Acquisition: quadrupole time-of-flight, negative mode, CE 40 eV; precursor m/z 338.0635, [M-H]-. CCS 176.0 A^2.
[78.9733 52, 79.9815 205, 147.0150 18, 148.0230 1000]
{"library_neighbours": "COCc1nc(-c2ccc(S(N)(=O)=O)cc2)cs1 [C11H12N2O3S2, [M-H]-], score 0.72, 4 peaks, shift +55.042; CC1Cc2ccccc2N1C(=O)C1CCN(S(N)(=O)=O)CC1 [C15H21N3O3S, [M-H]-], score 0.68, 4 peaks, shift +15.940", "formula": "C14H17N3O3S2", "rdbe": "8", "groups": "amide; sulfonamide; benzene ring; pyrrolidine", "name": "[1-(5-methyl-1,2-benzothiazole-3-carbonyl)pyrrolidin-3-yl]methanesulfonamide", "smiles": "c1(C)ccc2snc(C(=O)N3CCC(CS(N)(=O)=O)C3)c2c1"}
